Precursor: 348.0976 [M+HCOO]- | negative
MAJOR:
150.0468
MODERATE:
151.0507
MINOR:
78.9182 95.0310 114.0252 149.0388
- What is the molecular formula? C13H13F4N3O
- What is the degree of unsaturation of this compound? 7
- Inferred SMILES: n1[nH]c2cc(F)ccc2c1NC(=O)CC(C)(C)C(F)(F)F
- Which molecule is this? 4,4,4-trifluoro-N-(6-fluoro-1H-indazol-3-yl)-3,3-dimethylbutanamide
- Instrument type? Bruker timsTOF Pro 2
- Collision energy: 40 eV
- CCS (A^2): 177.7
